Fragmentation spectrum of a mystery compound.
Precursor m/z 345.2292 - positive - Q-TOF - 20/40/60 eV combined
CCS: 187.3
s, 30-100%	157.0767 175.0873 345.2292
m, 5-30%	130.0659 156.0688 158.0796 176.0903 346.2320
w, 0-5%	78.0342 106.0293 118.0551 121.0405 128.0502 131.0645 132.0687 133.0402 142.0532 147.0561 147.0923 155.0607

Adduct [M+H]+ -> M = 345.2292 - 1.0073 = 344.2219 Da
Formula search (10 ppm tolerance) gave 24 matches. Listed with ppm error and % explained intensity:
C19H28N4O2 +2.0 ppm, 83%
C9H26F2N10O2 +3.2 ppm, 64%
C24H28N2 -9.7 ppm, 37%
C15H24N10 +9.8 ppm, 37%
The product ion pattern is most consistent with C19H28N4O2 (mass error +2.0 ppm, RDBE 8).
Product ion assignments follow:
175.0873 C10H11N2O+, loss of C9H18N2O
157.0767 C10H9N2+, loss of C9H20N2O2
156.0688 C10H8N2+, loss of C9H21N2O2
147.0561 C8H7N2O+, loss of C11H22N2O
130.0659 C9H8N+, loss of C10H21N3O2
Candidate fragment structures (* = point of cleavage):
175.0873 *C(=O)c1cccnc1N1CCCC1
147.0561 *CCNC(=O)c1cccnc1*
Solution: N-[3-(2-oxoazepan-1-yl)propyl]-2-(pyrrolidin-1-yl)pyridine-3-carboxamide (C19H28N4O2), SMILES O=C(NCCCN1CCCCCC1=O)c1cccnc1N1CCCC1.
